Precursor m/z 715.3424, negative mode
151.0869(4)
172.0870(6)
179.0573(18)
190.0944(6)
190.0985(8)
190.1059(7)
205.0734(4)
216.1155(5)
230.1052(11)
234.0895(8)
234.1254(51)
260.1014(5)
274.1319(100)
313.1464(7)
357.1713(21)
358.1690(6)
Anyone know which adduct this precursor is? [2M-H]-. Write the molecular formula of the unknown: C17H22N6O3. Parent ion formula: C34H43N12O6-. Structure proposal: CC1Cc2c(C(=O)N3CCN(c4cnn(C)c4)C(=O)C3)n[nH]c2C(C)O1. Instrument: Bruker timsTOF Pro 2. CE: 60 eV. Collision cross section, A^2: 262.7.
